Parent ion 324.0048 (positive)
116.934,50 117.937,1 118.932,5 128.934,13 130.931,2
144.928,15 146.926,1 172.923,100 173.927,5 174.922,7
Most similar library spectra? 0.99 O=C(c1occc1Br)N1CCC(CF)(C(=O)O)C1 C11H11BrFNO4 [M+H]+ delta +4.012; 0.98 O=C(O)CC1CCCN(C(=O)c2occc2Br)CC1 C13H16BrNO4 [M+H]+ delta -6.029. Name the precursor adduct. [M+H]+. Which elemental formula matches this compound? C11H12BrF2NO3. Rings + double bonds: 5. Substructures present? amide, alcohol, piperidine, furan, aryl bromide. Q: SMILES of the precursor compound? O=C(c1occc1Br)N1CCC(F)(F)C(CO)C1. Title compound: [1-(3-bromofuran-2-carbonyl)-4,4-difluoropiperidin-3-yl]methanol. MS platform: Bruker timsTOF Pro 2. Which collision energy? 60 eV. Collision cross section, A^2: 153.8.
